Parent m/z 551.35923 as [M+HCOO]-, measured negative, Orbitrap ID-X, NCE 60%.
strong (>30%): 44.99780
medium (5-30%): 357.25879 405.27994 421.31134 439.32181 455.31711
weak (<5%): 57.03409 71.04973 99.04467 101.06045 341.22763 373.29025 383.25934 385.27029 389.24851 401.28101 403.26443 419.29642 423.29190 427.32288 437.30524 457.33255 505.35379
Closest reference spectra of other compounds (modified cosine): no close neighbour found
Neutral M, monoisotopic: 506.3607
What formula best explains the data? C30H50O6
What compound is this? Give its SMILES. OC1C(O)C(C)(C)CC2C3=CCC4C5(C)CCC(O)C(C)(CO)C5CCC4(C)C3(C)CC(O)C21CO
